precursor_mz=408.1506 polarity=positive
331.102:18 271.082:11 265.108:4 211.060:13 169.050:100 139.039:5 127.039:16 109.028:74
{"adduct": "[M+NH4]+", "formula": "C16H22O11", "fragments": "331.102 C14H19O9+; 271.082 C12H15O7+; 211.060 C10H11O5+; 169.050 C8H9O4+; 139.039 C7H7O3+; 127.039 C6H7O3+; 109.028 C6H5O2+", "class": "Carboxylic acids and derivatives", "np_class": "Carbohydrates > Saccharides", "groups": "ester", "name": "beta-D-Glucose pentaacetate", "smiles": "CC(=O)OCC1OC(OC(C)=O)C(OC(C)=O)C(OC(C)=O)C1OC(C)=O", "reported_from": "Wendlandia tinctoria", "instrument": "Orbitrap ID-X", "collision_energy": "NCE 15%"}
